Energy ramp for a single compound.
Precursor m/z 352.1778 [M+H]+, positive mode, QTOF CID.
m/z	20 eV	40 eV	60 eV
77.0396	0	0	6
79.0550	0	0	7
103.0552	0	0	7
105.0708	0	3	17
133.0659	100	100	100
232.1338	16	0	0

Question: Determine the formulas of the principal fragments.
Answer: 232.1338 C14H18NO2+, 133.0659 C9H9O+, 105.0708 C8H9+
Question: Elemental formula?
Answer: C19H21N5O2
Question: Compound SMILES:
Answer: COC1CC(c2nnc3cnccn23)N(Cc2ccc3c(c2)CCO3)C1
Question: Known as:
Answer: (2S,4R)-1-[(2,3-dihydro-1-benzofuran-5-yl)methyl]-4-methoxy-2-{[1,2,4]triazolo[4,3-a]pyrazin-3-yl}pyrrolidine
